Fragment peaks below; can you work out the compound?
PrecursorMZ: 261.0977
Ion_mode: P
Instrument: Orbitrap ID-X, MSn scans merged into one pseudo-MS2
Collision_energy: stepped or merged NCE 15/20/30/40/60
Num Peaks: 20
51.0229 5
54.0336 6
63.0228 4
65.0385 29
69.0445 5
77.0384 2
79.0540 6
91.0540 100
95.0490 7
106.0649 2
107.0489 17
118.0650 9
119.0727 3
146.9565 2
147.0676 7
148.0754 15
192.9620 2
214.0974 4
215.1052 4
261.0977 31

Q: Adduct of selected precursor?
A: [M+H]+
Q: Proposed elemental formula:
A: C12H12N4O3
Q: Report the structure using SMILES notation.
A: c1ccccc1CNC(=O)Cn1ccnc1[N+](=O)[O-]
Q: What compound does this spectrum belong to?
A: Benznidazole
